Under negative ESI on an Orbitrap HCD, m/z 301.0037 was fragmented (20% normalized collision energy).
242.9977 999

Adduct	[M-H]-
Formula	C13H12Cl2O4
Groups	carboxylic acid, ketone, benzene ring, aryl chloride
Smiles	C=C(CC)C(=O)c1ccc(OCC(=O)O)c(Cl)c1Cl
Name	Ethacrynic acid
